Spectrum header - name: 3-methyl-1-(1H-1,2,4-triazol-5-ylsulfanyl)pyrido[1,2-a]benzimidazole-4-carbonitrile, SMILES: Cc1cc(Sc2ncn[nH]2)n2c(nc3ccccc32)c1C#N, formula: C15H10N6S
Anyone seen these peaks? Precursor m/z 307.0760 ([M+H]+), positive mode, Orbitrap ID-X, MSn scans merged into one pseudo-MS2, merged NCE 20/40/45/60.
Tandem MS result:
strong (>30%): 194.071 195.079 222.090 239.051 248.093 307.076
medium (5-30%): 140.049 155.060 157.076 167.060 182.071 193.063 207.079 221.082
weak (<5%): 238.043 247.085
